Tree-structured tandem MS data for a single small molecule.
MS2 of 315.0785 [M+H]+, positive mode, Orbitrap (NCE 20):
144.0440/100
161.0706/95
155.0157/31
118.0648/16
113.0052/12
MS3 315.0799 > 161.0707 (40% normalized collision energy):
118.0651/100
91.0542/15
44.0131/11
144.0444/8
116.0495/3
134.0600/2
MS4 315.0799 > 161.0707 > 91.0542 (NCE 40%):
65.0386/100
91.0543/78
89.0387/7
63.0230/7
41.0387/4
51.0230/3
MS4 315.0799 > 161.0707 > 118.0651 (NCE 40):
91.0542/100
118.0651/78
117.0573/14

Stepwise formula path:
C16H15N2O3S+ -(C7H6O2S)-> C9H9N2O+ -(CHNO)-> C8H8N+
- Which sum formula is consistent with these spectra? C16H14N2O3S
- Tentative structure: c12cc[nH]c1cc(C(=O)NC(CC(=O)O)c1cccs1)cc2
- Name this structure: 3-[(1H-indol-6-yl)formamido]-3-(thiophen-2-yl)propanoic acid
